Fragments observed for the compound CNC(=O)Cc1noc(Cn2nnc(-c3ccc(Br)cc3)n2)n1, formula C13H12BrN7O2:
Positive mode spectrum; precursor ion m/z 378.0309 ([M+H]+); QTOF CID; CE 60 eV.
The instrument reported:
{75.023, 4} [C6H3+]  {89.039, 4}  {90.047, 6}  {91.043, 4}  {102.035, 17}  {103.042, 48}  {117.058, 13}  {118.054, 16}  {129.044, 8}  {130.041, 5} [C7H4N3+]  {142.052, 8}  {154.949, 39} [C6H4Br+]  {156.056, 5}  {158.071, 12}  {180.953, 13}  {181.960, 100}  {184.051, 4}  {184.073, 3}  {185.083, 5}  {193.959, 7}.
Collision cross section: 190.6
